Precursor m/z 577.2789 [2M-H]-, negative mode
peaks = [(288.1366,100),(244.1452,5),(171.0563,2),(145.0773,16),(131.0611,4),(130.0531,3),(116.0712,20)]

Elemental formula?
C15H19N3O3
Top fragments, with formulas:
288.1366 C15H18N3O3-, 244.1452 C14H18N3O-, 145.0773 C9H9N2-, 131.0611 C8H7N2-, 116.0712 C5H10NO2-
Groups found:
carboxylic acid; amide; benzene ring; imidazole
Molecular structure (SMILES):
Cc1nc2ccccc2n1CC(=O)NC(C(=O)O)C(C)C
Instrument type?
Bruker timsTOF Pro 2
Energy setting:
20/40/60 eV combined
CCS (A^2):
236.9
